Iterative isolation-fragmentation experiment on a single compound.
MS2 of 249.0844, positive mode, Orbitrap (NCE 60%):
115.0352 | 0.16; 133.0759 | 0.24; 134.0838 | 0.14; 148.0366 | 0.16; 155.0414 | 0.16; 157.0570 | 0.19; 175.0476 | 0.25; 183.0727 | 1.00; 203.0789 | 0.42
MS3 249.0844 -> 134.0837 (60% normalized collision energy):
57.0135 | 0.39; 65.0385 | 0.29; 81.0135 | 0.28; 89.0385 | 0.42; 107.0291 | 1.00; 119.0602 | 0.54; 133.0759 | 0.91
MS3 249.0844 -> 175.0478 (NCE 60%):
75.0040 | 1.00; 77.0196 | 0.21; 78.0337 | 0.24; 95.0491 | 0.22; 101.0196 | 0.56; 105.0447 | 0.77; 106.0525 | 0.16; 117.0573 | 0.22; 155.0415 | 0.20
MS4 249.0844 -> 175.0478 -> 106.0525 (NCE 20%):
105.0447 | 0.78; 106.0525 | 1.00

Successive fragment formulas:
C10H12F3N2O2+ -(C2H2F3O2)-> C8H10N2+
C10H12F3N2O2+ -(C3H6O2)-> C7H6F3N2+ -(CF3)-> C6H6N2+
{"adduct": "[M+H]+", "formula": "C10H11F3N2O2", "smiles": "CC(C(=O)O)n1nc(C(F)(F)F)c2c1CCC2"}
